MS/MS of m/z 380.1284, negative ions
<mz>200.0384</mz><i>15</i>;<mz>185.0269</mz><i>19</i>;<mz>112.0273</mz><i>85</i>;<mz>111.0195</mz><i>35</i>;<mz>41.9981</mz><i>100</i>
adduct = [M-H]-
formula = C17H23N3O5S
diagnostic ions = 41.9981 = cyanate
smiles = COCc1ccccc1S(=O)(=O)N1CCC(C2(C)NC(=O)NC2=O)CC1
instrument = Orbitrap ID-X
collision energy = 60% (normalized)
